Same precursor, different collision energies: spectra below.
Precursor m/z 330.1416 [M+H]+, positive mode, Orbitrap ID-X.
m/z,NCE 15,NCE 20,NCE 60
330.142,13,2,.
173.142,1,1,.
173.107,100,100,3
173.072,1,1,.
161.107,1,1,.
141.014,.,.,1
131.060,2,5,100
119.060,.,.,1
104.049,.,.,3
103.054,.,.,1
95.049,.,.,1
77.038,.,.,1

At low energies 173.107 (C11H13N2+) dominates the spectrum; 131.060 (C8H7N2+) does so at high energies.
1. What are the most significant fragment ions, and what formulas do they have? 173.107 C11H13N2+; 131.060 C8H7N2+
2. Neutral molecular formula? C18H17F2N3O
3. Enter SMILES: CC(C)n1nc(CNC(=O)c2ccc(F)c(F)c2)c2ccccc21
4. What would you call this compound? 3,4-DIFLUORO-N-{[1-(PROPAN-2-YL)-1H-INDAZOL-3-YL]METHYL}BENZAMIDE
